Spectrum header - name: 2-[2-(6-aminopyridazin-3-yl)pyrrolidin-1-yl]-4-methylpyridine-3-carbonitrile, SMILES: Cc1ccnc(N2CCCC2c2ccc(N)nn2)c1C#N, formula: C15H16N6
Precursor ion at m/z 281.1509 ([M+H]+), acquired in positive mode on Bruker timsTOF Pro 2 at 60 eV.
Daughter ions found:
strong (>30%): 133.064 [C7H7N3+]
medium (5-30%): 77.038 [C6H5+] 78.034 80.049 90.034 [C6H4N+] 92.050 [C6H6N+] 94.065 [C6H8N+] 104.050 [C7H6N+] 105.045 [C6H5N2+] 106.053 [C6H6N2+] 117.045 [C7H5N2+] 119.060 [C7H7N2+] 131.061 [C8H7N2+] 132.058 146.072 [C8H8N3+] 148.087 [C8H10N3+]
CCS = 165.3
